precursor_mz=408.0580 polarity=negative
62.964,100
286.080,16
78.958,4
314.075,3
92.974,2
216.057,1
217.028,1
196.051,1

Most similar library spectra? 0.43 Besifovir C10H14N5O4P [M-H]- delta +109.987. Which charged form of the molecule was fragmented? [M-H]-. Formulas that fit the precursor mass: C14H15F3N3O6P (+0.5 ppm), C17H19Cl2F2NO4 (-1.6 ppm), C17H14F3N5S2 (+2.5 ppm); 116 CHNOPSFCl formulas within 5 ppm. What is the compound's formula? C14H15F3N3O6P. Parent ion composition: C14H14F3N3O6P-. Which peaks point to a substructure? 78.958 = metaphosphate. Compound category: Diazanaphthalenes / Benzodiazines. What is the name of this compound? Fanapanel. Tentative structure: O=c1[nH]c2cc(C(F)(F)F)c(N3CCOCC3)cc2n(CP(=O)(O)O)c1=O. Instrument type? Orbitrap ID-X. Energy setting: 60% (normalized).
